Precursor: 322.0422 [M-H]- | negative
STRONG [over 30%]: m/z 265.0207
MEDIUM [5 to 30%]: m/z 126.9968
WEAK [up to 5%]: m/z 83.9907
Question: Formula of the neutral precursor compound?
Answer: C14H14ClN3O2S
Question: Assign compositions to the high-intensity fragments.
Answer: 265.0207 C12H10ClN2OS-; 126.9968 C4H3N2OS-; 83.9907 C3H2NS-
Question: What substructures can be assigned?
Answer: amide; benzene ring; thiazole; aryl chloride
Question: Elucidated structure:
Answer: CNC(=O)c1nc(C(=O)NCCc2ccc(Cl)cc2)cs1
Question: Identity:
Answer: N4-[2-(4-CHLOROPHENYL)ETHYL]-N2-METHYL-1,3-THIAZOLE-2,4-DICARBOXAMIDE
Question: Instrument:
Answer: Orbitrap ID-X
Question: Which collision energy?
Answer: NCE 20
